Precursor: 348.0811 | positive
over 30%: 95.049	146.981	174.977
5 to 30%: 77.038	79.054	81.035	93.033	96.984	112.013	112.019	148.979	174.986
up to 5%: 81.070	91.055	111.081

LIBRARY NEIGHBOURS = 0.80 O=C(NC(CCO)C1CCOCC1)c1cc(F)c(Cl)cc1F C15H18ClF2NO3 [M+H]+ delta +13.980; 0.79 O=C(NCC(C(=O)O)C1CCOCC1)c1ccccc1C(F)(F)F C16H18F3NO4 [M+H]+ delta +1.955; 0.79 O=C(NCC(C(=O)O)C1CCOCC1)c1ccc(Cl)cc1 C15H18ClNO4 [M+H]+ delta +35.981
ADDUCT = [M+H]+
CANDIDATE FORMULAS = C15H16ClF2NO4 (+0.7 ppm), C10H17Cl2F2N5O2 (+3.1 ppm), C12H23Cl2NO4S (+3.9 ppm), C16H17ClF3NS (+4.6 ppm); 102 CHNOPSFCl formulas within 10 ppm
FORMULA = C15H16ClF2NO4
PRECURSOR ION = C15H17ClF2NO4+
FRAGMENTS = 174.977 C7H2ClF2O+, 146.981 C6H2ClF2+, 95.049 C6H7O+, 93.033 C6H5O+, 77.038 C6H5+
SMILES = O=C(NCC(C(=O)O)C1CCOCC1)c1cc(F)c(F)cc1Cl
INSTRUMENT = Bruker timsTOF Pro 2
COLLISION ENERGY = 60 eV
CCS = 249.0
